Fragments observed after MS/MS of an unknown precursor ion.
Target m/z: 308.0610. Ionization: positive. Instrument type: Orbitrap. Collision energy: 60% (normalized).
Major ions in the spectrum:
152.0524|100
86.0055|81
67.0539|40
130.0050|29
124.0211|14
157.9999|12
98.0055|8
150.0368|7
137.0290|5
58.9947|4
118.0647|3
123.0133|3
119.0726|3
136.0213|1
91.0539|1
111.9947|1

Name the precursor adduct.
[M+H]+
Candidate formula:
C14H14ClN3OS
Identify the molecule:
3-chloro-N-[1-(1,3-thiazol-2-yl)cyclopentyl]pyridine-2-carboxamide
Tentative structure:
O=C(NC1(c2nccs2)CCCC1)c1ncccc1Cl
